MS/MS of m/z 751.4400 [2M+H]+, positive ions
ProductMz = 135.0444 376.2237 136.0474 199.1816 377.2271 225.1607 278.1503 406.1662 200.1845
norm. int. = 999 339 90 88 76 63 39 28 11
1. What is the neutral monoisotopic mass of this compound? 375.2158
2. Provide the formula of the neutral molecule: C20H29N3O4
3. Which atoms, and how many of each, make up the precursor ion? C40H59N6O8+
4. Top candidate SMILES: CCC(CC)C(=O)N1CCC(NC(=O)NCc2ccc3c(c2)OCO3)CC1
5. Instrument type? Bruker timsTOF Pro 2
6. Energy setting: 40 eV
7. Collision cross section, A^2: 269.5
